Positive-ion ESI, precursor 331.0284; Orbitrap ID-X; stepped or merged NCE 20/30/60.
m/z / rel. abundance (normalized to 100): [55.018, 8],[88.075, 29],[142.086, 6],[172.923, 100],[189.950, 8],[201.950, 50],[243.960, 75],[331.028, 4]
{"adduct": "[M+H]+", "neutral_mass": "330.0215", "precursor_ion": "C12H16BrN2O4+", "formula": "C12H15BrN2O4", "smiles": "Brc1ccc(C(=O)NCCC(=O)N2CCOCC2)o1"}
